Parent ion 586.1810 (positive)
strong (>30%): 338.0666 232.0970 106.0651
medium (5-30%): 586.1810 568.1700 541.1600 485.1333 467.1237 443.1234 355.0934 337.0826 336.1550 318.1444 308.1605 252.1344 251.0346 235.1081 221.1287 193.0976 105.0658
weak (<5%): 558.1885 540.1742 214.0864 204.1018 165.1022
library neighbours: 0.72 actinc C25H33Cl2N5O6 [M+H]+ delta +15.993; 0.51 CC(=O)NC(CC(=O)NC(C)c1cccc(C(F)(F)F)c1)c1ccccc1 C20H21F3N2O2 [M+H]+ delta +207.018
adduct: [M+H]+
formula: C25H33Cl2N5O7
precursor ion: C25H34Cl2N5O7+
fragments: 568.1700 C25H32Cl2N5O6+, 558.1885 C24H34Cl2N5O6+, 540.1742 C24H32Cl2N5O5+
neutral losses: H2O (water) to 568.1700, CO (carbon monoxide) to 558.1885
rdbe: 11
class: Hybrid peptides
groups: lactam, alcohol, benzene ring, pyrrolidine
smiles: CCC1NC(=O)C2C(Cl)C(Cl)CN2C(=O)C(C(C)O)NC(=O)CC(c2ccccc2)NC(=O)C(CO)NC1=O
name: Astin A
instrument: Orbitrap ID-X
collision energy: NCE 20%
